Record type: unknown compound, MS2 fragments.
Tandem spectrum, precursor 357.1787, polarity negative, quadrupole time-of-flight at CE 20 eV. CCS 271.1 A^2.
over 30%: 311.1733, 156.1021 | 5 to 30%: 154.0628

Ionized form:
[M+HCOO]-
Identify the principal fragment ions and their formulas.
311.1733 C14H23N4O4-, 156.1021 C8H14NO2-, 154.0628 C6H8N3O2-
Interpret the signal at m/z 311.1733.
C14H23N4O4-
Characteristic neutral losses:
CH2O2 (formic acid from the adduct) to 311.1733
Composition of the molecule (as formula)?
C14H24N4O4
Equivalents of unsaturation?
5
Structural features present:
ester; alcohol; methoxy; urea; pyrazole
Identify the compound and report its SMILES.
COC(=O)c1cc(NC(=O)NC(CO)CC(C)(C)C)n(C)n1
